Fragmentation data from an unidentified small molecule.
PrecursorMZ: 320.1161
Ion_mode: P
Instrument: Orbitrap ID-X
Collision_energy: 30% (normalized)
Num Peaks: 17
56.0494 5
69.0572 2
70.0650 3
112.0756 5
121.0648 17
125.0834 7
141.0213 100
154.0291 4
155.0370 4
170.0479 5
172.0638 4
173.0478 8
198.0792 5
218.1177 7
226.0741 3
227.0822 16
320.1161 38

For [M+H]+ the neutral molecule weighs 320.1161 - 1.0073 = 319.1088.
Of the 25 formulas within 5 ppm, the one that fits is C16H18ClN3O2 (+0.2 ppm, RDBE 9).
Taking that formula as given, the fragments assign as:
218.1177 C13H16NO2+, loss of C3H3ClN2
198.0792 C9H13ClN3+, loss of C7H6O2
141.0213 C6H6ClN2+, loss of C10H13NO2
125.0834 C7H11NO+, loss of C9H8ClN2O
121.0648 C8H9O+, loss of C8H10ClN3O
112.0756 C6H10NO+, loss of C10H9ClN2O
56.0494 C3H6N+, loss of C13H13ClN2O2
Parts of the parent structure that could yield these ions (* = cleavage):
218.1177 *CC1CN(C(=O)C(C)Oc2ccccc2)C1
125.0834 *CC1CN(C(=O)C(*)C)C1
121.0648 *C(C)Oc1ccccc1
112.0756 *C1CN(C(=O)C(*)C)C1
Structure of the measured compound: 1-{3-[(4-chloro-1H-pyrazol-1-yl)methyl]azetidin-1-yl}-2-phenoxypropan-1-one, C16H18ClN3O2, CC(Oc1ccccc1)C(=O)N1CC(Cn2cc(Cl)cn2)C1.
